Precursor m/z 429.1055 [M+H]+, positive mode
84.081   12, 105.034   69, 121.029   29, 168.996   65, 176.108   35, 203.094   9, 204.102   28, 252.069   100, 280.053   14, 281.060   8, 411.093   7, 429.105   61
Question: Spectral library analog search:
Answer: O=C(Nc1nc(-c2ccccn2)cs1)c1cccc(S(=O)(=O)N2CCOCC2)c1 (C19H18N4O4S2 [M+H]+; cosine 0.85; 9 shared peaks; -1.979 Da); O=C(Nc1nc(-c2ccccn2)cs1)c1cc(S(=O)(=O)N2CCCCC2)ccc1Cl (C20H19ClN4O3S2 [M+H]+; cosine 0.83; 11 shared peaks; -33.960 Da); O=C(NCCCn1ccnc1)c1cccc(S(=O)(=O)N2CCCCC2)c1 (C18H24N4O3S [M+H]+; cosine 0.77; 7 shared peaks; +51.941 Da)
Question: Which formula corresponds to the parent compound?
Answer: C20H20N4O3S2
Question: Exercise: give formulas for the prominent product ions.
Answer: 411.093 C20H19N4O2S2+, 280.053 C15H10N3OS+, 252.069 C12H14NO3S+, 168.996 C7H5O3S+, 105.034 C7H5O+, 84.081 C5H10N+
Question: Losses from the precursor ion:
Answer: H2O (water) to 411.093
Question: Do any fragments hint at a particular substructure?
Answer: 105.034 = benzoyl, 84.081 = tetrahydropyridinium (piperidine type)
Question: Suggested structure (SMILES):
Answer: O=C(Nc1nc(-c2ccccn2)cs1)c1cccc(S(=O)(=O)N2CCCCC2)c1
Question: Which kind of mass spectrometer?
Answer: Bruker timsTOF Pro 2
Question: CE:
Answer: 40 eV
Question: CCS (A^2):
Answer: 198.6
